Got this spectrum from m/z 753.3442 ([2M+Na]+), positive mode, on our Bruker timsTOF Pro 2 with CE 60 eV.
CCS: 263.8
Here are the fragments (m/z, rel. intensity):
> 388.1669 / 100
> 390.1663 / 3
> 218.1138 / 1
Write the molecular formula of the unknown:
C18H27N3O3S
Looking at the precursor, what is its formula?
C36H54N6NaO6S2+
